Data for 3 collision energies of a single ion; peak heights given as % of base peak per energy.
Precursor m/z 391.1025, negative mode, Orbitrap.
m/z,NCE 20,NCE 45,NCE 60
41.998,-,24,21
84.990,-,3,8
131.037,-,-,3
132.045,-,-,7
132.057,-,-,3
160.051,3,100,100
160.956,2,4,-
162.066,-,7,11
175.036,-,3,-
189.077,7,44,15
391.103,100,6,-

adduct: [M-H]-
fragments: 41.998 CNO-
formula: C18H15F3N4O3
smiles: O=C(Cc1ccc(OC(F)(F)F)cc1)N1CCc2nc3cc[nH]n3c(=O)c2C1
name: 7-{2-[4-(trifluoromethoxy)phenyl]acetyl}-5,6,7,8-tetrahydropyrazolo[1,5-a]pyrido[4,3-d]pyrimidin-9(1H)-one
